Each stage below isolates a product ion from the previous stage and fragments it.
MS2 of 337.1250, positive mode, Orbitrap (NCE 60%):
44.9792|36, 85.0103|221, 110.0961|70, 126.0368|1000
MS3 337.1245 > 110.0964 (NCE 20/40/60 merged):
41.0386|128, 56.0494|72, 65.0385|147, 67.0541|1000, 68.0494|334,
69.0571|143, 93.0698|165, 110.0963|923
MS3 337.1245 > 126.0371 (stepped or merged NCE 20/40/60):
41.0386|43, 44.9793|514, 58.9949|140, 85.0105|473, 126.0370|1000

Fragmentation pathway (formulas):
C16H22ClN4S+ -(C9H10ClN3S)-> C7H12N+
C16H22ClN4S+ -(C10H14ClN3)-> C6H8NS+
Which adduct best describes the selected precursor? [M+H]+. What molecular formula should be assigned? C16H21ClN4S. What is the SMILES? c1(C)nc(C)sc1CN1C2CCC1CC(n1cc(Cl)cn1)C2.
